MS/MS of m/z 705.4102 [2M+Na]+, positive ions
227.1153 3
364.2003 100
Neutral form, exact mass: 341.2103
Candidate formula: C20H27N3O2
Main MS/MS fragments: 364.2003 C20H27N3NaO2+
Exam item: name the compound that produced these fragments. N-[3-(piperidine-1-carbonyl)phenyl]-hexahydro-1H-pyrrolizine-7a-carboxamide
Which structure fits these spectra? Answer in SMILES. c1(C(=O)N2CCCCC2)cccc(NC(=O)C23CCCN2CCC3)c1
Instrument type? Bruker timsTOF Pro 2
CE: stepped 20/40/60 eV
Collision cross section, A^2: 272.8
